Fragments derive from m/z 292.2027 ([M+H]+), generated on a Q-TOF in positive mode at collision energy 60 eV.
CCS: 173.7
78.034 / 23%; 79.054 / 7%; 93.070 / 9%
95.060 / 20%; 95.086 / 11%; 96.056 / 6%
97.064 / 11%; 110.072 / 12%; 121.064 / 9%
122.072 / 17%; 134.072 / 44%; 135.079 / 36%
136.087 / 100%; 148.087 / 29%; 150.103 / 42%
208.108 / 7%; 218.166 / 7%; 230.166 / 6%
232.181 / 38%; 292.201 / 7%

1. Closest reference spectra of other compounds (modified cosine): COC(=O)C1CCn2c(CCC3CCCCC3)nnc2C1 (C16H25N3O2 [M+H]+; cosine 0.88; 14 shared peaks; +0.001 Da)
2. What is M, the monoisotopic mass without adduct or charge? 291.1947
3. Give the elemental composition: C16H25N3O2
4. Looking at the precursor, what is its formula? C16H26N3O2+
5. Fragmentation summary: 150.103 C8H12N3+, 136.087 C7H10N3+, 134.072 C7H8N3+
6. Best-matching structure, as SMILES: COC(=O)C1CCc2nnc(CCC3CCCCC3)n2C1
7. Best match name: methyl 3-(2-cyclohexylethyl)-5H,6H,7H,8H-[1,2,4]triazolo[4,3-a]pyridine-6-carboxylate
